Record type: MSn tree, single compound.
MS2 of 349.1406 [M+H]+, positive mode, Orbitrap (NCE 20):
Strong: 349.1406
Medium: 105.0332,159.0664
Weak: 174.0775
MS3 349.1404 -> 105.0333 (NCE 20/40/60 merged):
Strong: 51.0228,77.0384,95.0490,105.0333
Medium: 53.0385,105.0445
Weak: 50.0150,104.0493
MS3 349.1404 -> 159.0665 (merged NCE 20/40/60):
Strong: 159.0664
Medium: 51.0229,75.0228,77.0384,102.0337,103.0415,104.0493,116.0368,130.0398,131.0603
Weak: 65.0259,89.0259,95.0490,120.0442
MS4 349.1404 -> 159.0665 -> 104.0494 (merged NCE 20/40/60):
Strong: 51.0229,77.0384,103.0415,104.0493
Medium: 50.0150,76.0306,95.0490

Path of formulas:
C18H17N6O2+ -(C11H12N6O)-> C7H5O+
Formula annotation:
C18H16N6O2
SMILES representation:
CC(NC(=O)c1ccccc1)c1nc(-c2ccc3c(c2)nnn3C)no1
